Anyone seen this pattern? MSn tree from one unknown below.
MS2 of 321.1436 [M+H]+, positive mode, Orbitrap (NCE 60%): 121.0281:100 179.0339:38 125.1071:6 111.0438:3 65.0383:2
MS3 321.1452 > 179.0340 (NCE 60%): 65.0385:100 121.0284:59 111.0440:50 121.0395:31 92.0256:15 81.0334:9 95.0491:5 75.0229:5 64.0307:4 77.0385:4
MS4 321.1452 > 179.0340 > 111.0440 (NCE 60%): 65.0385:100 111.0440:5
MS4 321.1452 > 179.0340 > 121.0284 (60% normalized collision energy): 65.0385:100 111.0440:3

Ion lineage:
C16H21N2O5+ -(C7H14N2O)-> C9H7O4+ -(C2H2O2)-> C7H5O2+
- Assigned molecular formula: C16H20N2O5
- Suggested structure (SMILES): NC(=O)C1CCCC(NC(=O)c2ccc(OCC(=O)O)cc2)C1
